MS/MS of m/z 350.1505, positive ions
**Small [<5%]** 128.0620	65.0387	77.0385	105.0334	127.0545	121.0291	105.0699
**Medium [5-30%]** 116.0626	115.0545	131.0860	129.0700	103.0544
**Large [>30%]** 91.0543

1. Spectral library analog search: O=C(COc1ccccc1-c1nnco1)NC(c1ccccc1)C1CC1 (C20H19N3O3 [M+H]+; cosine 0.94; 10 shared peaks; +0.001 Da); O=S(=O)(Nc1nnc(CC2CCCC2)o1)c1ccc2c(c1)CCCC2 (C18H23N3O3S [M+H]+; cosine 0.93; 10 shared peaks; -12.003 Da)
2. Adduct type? [M+H]+
3. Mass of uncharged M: 349.1426
4. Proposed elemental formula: C20H19N3O3
5. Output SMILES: C1CC1C(NC(=O)COc1cccc(-c2nnco2)c1)c1ccccc1
6. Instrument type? Bruker timsTOF Pro 2
7. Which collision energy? 60 eV
8. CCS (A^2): 176.8
